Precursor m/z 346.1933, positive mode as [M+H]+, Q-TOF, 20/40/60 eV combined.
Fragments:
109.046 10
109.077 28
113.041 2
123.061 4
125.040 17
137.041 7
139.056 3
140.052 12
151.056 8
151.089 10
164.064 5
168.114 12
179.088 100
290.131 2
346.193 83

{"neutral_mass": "345.1853", "precursor_ion": "C19H25FN3O2+", "fragments": "179.088 C11H12FO+; 151.056 C9H8FO+; 140.052 C7H7FNO+; 125.040 C7H6FO+; 109.046 C7H6F+", "diagnostic_ions": "109.046 = fluorobenzyl", "formula": "C19H24FN3O2", "rdbe": "9", "groups": "amide, benzene ring, pyrazole, aryl fluoride", "smiles": "Cc1c(CCC(=O)NC2CC(C)(C)Oc3cc(F)ccc32)cnn1C", "name": "3-(1,5-dimethyl-1H-pyrazol-4-yl)-N-(7-fluoro-2,2-dimethyl-3,4-dihydro-2H-1-benzopyran-4-yl)propanamide"}
